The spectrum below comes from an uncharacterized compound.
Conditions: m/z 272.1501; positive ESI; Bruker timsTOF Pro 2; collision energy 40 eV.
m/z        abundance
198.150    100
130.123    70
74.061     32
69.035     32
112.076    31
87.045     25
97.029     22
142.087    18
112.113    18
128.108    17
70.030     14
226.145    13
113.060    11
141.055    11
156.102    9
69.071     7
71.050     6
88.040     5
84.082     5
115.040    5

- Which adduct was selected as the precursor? [M+H]+
- Neutral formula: C13H21NO5
- Write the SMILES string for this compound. CC(C)C1CN(C(=O)C2CCC(C(=O)O)O2)CCO1
- Substance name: 5-[2-(propan-2-yl)morpholine-4-carbonyl]oxolane-2-carboxylic acid
